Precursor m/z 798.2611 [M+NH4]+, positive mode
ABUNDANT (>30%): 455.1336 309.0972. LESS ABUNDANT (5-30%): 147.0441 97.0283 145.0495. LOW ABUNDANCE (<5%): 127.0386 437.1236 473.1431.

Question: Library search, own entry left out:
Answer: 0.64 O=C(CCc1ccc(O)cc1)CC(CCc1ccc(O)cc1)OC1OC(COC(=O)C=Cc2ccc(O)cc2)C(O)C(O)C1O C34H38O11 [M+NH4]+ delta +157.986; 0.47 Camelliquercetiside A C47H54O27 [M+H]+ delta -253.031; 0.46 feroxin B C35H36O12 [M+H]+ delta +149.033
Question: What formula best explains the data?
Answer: C39H40O17
Question: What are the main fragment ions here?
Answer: 455.1336 C24H23O9+; 309.0972 C15H17O7+; 147.0441 C9H7O2+; 145.0495 C6H9O4+; 97.0283 C5H5O2+
Question: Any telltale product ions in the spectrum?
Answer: 147.0441 = coumaroyl acylium
Question: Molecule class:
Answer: Phenylpropanoids and polyketides > Cinnamic acids and derivatives > Hydroxycinnamic acids and derivatives
Question: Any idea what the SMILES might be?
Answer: O=C(C=Cc1ccc(O)cc1)OCC1OC(OC2(CO)OC(CO)C(OC(=O)C=Cc3ccc(O)cc3)C2O)C(OC(=O)C=Cc2ccc(O)cc2)C(O)C1O
Question: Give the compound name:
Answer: Myricadenin A
Question: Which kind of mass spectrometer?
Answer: Orbitrap ID-X
Question: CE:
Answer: 15% (normalized)
